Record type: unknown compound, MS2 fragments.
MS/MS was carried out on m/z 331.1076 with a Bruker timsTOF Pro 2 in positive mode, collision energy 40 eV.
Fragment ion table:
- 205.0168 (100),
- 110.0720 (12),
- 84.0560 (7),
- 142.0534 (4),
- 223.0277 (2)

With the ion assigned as [M+H]+, the free molecule has mass 331.1076 - 1.0073 = 330.1003.
Formula: C15H15ClN6O, +2.2 ppm, RDBE 11 (one of 78 candidates at 10 ppm).
Fragment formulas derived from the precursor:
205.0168 C10H6ClN2O+, loss of C5H10N4
142.0534 C9H6N2+, loss of C6H10ClN4O
110.0720 C5H8N3+, loss of C10H8ClN3O
84.0560 C3H6N3+, loss of C12H10ClN3O
Final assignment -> 1-(2-chlorophenyl)-N-[1-(4-methyl-4H-1,2,4-triazol-3-yl)ethyl]-1H-pyrazole-3-carboxamide, C15H15ClN6O, CC(NC(=O)c1ccn(-c2ccccc2Cl)n1)c1nncn1C
Isomeric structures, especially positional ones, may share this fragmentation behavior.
